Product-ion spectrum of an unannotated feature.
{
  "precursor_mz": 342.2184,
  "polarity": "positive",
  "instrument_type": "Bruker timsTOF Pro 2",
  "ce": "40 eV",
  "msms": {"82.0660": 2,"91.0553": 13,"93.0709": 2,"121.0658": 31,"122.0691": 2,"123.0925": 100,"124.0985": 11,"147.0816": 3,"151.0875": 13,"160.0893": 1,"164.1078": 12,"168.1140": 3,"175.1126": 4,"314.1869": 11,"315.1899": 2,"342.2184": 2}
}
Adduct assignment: [M+H]+. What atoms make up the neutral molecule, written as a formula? C20H27N3O2. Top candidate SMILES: COc1ccccc1C1(CNC(=O)Cc2c(C)nn(C)c2C)CCC1.
